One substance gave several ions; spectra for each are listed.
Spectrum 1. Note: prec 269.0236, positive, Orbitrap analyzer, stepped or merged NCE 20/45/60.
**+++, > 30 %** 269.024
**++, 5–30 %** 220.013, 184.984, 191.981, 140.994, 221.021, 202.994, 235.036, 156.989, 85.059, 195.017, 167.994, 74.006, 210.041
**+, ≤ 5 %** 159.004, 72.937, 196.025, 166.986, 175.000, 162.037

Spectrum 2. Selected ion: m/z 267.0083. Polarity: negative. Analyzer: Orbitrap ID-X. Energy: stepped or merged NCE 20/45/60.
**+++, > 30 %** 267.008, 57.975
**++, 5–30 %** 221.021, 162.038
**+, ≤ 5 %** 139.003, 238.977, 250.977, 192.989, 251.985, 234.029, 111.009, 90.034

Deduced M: 268.0163 from 269.0236 as [M+H]+; 268.0156 from 267.0083 as [M-H]-.
Write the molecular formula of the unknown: C11H12N2S3
Q: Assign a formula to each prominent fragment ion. from the [M+H]+ precursor, 221.021 C10H9N2S2+; 220.013 C10H8N2S2+; 191.981 C8H4N2S2+
Q: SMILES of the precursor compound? CSc1nc2sc3c(c2c(=S)[nH]1)CCCC3
